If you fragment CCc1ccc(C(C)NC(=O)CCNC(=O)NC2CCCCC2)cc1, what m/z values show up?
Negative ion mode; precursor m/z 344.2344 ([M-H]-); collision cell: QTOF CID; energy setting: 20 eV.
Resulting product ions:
[190.1208,9]  [202.1246,35][C13H16NO-]  [219.1510,100][C13H19N2O-]  [344.2348,3][C20H30N3O2-]
